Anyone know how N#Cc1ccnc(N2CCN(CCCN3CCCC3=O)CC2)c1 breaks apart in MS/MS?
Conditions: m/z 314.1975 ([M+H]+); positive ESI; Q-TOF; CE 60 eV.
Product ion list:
intense (>30%):
98.060 [C5H8NO+]; 70.065 [C4H8N+]
moderate (5-30%):
126.092 [C7H12NO+]; 69.034 [C4H5O+]
faint (<5%):
103.029 [C6H3N2+]; 146.072 [C8H8N3+]; 68.050 [C4H6N+]
Collision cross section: 180.5
